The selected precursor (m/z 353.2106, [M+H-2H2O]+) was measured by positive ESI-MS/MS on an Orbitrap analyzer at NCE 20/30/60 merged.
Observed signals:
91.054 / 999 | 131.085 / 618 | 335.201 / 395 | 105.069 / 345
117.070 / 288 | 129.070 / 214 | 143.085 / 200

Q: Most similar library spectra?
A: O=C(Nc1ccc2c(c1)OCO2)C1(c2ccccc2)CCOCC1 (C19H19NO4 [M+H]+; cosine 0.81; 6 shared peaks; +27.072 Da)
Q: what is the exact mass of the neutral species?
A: 388.2250
Q: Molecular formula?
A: C23H32O5
Q: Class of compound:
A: Fatty Acyls
Q: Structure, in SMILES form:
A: O=C(O)CCCC=CCC1C(O)CC(O)C1C=CC(O)CCc1ccccc1
Q: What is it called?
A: Bimatoprost Acid
